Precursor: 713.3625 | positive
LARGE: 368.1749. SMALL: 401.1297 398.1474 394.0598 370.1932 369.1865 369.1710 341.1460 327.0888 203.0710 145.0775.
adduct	[2M+Na]+
formula	C19H24FN3O2
precursor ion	C38H48F2N6NaO4+
fragments	368.1749 C19H24FN3NaO2+
groups	lactam; urea; benzene ring; aryl fluoride
smiles	CC1CC1N1CC(NC(=O)NC2(c3cccc(F)c3)CCC2)CC1=O
name	3-[1-(3-fluorophenyl)cyclobutyl]-1-[1-(2-methylcyclopropyl)-5-oxopyrrolidin-3-yl]urea
instrument	Bruker timsTOF Pro 2
collision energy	40 eV
ccs	259.4
